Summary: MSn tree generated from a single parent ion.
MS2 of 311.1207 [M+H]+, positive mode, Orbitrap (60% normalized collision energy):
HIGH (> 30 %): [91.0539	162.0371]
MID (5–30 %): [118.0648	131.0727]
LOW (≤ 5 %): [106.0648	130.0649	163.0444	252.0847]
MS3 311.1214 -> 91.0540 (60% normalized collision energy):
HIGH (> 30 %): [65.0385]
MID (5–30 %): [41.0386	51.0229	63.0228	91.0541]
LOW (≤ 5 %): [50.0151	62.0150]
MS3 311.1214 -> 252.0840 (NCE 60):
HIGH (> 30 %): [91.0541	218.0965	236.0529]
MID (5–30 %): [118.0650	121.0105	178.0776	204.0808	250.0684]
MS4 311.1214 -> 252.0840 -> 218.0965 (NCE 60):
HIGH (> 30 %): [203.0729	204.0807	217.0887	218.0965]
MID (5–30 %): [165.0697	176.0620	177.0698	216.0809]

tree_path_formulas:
C18H19N2OS+ -(C11H12N2OS)-> C7H7+
C18H19N2OS+ -(C2H5NO)-> C16H14NS+ -(H2S)-> C16H12N+
{"formula": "C18H18N2OS", "smiles": "Cn1cc(SCC(=O)NCc2ccccc2)c2ccccc21"}
